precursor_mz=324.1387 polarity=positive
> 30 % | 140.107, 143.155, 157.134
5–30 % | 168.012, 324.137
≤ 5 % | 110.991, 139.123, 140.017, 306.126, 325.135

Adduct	[M+H]+
Formula	C15H21N3O3S
Smiles	C1CCC(=O)N(CCNC(=O)CNC(=O)c2ccsc2)CC1
Instrument	Bruker timsTOF Pro 2
Collision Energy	20 eV
Ccs	170.4
